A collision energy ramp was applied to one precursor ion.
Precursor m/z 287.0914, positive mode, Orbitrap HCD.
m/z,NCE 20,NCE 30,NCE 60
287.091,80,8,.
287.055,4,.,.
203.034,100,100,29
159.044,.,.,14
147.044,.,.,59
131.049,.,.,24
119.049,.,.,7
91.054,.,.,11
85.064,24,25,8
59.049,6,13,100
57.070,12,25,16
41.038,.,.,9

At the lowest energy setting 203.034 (C11H7O4+) is the base peak; at the highest, 59.049 (C3H7O+) is.
Question: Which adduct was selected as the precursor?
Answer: [M+H]+
Question: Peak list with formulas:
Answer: 203.034 C11H7O4+, 159.044 C10H7O2+, 85.064 C5H9O+, 59.049 C3H7O+, 57.070 C4H9+
Question: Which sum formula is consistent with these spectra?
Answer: C16H14O5
Question: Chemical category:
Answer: Phenylpropanoids and polyketides > Coumarins and derivatives
Question: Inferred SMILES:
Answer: CC1(C)OC1COc1c2ccoc2cc2oc(=O)ccc12
Question: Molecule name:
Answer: (+)-Oxypeucedanin
Question: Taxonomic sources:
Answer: Angelica dahurica, Prangos latiloba and others
